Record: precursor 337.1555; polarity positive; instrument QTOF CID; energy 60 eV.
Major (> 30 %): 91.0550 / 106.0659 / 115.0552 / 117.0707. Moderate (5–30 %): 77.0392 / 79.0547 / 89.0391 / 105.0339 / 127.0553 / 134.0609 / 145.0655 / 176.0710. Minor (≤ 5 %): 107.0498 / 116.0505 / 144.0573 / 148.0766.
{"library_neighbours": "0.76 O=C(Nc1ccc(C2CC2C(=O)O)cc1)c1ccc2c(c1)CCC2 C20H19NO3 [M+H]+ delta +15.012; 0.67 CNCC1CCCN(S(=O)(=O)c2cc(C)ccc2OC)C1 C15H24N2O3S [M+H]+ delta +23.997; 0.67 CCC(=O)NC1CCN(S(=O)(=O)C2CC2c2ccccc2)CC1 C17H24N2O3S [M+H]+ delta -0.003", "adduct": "[M+H]+", "formula": "C20H20N2O3", "precursor_ion": "C20H21N2O3+", "fragments": "117.0707 C9H9+; 115.0552 C9H7+; 106.0659 C7H8N+; 91.0550 C7H7+; 89.0391 C7H5+", "diagnostic_ions": "105.0339 = benzoyl; 91.0550 = benzyl/tropylium; 77.0392 = phenyl", "smiles": "CC(=O)NCc1ccc(C(=O)NCCc2cc3ccccc3o2)cc1"}
